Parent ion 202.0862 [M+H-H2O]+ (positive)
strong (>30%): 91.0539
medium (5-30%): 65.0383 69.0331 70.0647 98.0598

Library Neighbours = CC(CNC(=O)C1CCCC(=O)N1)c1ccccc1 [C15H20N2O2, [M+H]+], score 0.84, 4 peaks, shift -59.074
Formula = C12H13NO3
Smiles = O=C(O)c1cccc(CN2CCCC2=O)c1
Instrument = Orbitrap ID-X
Collision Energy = NCE 60%
